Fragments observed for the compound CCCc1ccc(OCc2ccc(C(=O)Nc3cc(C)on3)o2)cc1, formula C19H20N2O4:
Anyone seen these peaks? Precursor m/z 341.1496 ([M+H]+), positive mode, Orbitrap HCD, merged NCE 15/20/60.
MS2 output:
intense [over 30%]: 120.0441 205.0607 162.0548
moderate [5 to 30%]: 79.0175 206.0684 65.0383 52.0305 108.0203
